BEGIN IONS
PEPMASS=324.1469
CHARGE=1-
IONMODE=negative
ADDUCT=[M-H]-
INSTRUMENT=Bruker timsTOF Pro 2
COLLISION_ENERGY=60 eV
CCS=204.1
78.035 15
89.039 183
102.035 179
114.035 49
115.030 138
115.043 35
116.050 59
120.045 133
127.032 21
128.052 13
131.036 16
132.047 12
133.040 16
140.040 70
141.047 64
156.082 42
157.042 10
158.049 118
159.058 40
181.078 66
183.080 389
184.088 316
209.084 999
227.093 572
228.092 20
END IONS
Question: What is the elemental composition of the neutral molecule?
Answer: C17H19N5O2
Question: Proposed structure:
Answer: c1(C(=O)NC2CC(=O)N(C)C2)ccc(-c2nc(C3CC3)n[nH]2)cc1
